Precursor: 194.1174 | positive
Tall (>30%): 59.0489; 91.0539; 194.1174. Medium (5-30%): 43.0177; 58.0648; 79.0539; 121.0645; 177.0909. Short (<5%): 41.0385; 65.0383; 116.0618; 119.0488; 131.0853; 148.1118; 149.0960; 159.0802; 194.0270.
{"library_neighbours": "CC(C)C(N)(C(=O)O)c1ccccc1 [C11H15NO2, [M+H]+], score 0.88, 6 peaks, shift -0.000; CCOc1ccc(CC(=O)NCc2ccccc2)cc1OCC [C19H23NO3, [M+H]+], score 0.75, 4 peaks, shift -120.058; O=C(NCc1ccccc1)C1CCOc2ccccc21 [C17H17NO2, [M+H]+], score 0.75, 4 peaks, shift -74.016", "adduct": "[M+H]+", "formula": "C11H15NO2", "fragments": "91.0539 C7H7+; 59.0489 C3H7O+; 58.0648 C3H8N+", "diagnostic_ions": "91.0539 = benzyl/tropylium", "groups": "carboxylic acid, primary amine, benzene ring", "smiles": "c1ccc(C(N)C(C)(C)C(=O)O)cc1", "instrument": "Orbitrap ID-X", "collision_energy": "NCE 15/20/60 merged"}
